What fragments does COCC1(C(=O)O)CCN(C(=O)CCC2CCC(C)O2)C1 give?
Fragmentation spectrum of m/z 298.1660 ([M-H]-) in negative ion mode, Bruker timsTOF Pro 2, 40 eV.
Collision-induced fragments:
77.039 4
80.050 8
82.065 78
95.050 5
97.064 7
108.045 23
124.076 21
139.077 39
158.080 11
178.123 100
204.141 6
222.151 32
